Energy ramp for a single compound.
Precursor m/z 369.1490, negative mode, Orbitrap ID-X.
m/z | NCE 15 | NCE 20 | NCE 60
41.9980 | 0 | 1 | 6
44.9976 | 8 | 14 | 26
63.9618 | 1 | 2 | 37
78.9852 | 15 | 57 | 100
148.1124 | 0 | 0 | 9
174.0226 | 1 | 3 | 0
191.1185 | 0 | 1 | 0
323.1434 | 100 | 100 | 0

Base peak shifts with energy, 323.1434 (C16H23N2O3S-) first, then 78.9852 (CH3O2S-) at the top of the ramp.
{"adduct": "[M+HCOO]-", "fragments": "323.1434 C16H23N2O3S-, 78.9852 CH3O2S-, 63.9618 O2S-", "formula": "C16H24N2O3S", "smiles": "CC(C)(C)c1ccc(NC(=O)N2CCC(S(C)(=O)=O)C2)cc1"}
